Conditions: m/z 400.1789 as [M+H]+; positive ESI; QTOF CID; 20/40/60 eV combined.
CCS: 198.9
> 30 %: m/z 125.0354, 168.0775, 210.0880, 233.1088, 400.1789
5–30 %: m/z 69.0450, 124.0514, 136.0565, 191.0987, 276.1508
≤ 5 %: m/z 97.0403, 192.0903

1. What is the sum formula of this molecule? C20H22FN5O3
2. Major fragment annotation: 276.1508 C15H19FN3O+, 233.1088 C13H14FN2O+, 210.0880 C9H12N3O3+, 191.0987 C11H12FN2+, 69.0450 C3H5N2+
3. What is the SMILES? Cc1nn(-c2ccccc2F)c(C)c1C1COCCN1C(=O)c1cn(C)c(=O)[nH]1
